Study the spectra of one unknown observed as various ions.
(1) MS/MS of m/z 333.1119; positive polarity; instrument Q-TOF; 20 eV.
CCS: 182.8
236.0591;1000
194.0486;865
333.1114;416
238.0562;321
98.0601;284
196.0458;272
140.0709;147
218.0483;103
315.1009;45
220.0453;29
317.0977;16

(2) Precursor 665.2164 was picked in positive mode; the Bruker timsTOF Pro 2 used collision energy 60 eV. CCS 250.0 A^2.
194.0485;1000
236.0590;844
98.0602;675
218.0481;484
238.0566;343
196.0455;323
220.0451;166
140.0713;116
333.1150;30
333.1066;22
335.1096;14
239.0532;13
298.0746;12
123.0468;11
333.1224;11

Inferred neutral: 332.1046 from 333.1119 as [M+H]+; 332.1046 from 665.2164 as [2M+H]+
Formula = C16H17ClN4O2
Fragments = from the [M+H]+ precursor, 236.0591 C11H11ClN3O+; 218.0483 C11H9ClN3+; 194.0486 C9H9ClN3+; 140.0709 C7H10NO2+; 98.0601 C5H8NO+
Smiles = c1cc(-n2ccc(NC(=O)CC3CCCC(=O)N3)n2)ccc1Cl
Name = N-[1-(4-chlorophenyl)-1H-pyrazol-3-yl]-2-(6-oxopiperidin-2-yl)acetamide
